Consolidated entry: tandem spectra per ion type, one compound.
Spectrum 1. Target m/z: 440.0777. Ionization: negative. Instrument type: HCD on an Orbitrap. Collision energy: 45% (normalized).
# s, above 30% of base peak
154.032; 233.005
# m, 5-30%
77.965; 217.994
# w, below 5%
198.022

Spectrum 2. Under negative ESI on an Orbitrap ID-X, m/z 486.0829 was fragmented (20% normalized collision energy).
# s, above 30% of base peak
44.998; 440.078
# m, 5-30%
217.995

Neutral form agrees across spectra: 441.0850 from 440.0777 as [M-H]-; 441.0847 from 486.0829 as [M+HCOO]-.
1. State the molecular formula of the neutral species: C18H23N3O4S3
2. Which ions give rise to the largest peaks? from the [M-H]- precursor, 77.965 NO2S-
3. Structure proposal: s1cc(C(=O)N(C)C)cc1S(=O)(=O)N1CCC(C(=O)NCc2cccs2)CC1
4. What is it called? 1-{[4-(DIMETHYLCARBAMOYL)THIOPHEN-2-YL]SULFONYL}-N-[(THIOPHEN-2-YL)METHYL]PIPERIDINE-4-CARBOXAMIDE
